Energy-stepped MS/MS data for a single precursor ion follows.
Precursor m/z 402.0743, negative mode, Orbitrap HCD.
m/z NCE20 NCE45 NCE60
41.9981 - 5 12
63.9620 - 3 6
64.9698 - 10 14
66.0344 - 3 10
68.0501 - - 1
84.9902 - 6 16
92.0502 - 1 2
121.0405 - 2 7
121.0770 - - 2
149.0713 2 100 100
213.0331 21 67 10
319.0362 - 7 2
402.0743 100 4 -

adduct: [M-H]-
fragments: 213.0331 C8H9N2O3S-, 84.9902 CF3O-, 66.0344 C4H4N-, 64.9698 HO2S-, 41.9981 CNO-
formula: C16H16F3N3O4S
smiles: O=C1NCCCn2cc(S(=O)(=O)NCc3ccc(OC(F)(F)F)cc3)cc21
name: 1-OXO-N-{[4-(TRIFLUOROMETHOXY)PHENYL]METHYL}-1H,2H,3H,4H,5H-PYRROLO[1,2-A][1,4]DIAZEPINE-8-SULFONAMIDE
